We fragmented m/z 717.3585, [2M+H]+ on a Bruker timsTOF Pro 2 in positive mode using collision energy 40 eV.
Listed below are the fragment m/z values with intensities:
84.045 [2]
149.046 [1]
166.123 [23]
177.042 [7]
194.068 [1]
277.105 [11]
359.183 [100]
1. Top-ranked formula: C17H22N6O3
2. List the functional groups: amide; lactam; pyrazole
3. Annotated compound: N-(1-cyclohexyl-5-oxopyrrolidin-3-yl)-2-{4-oxo-4H,5H-pyrazolo[1,5-d][1,2,4]triazin-5-yl}acetamide
4. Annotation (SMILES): O=C(Cn1ncn2nccc2c1=O)NC1CC(=O)N(C2CCCCC2)C1
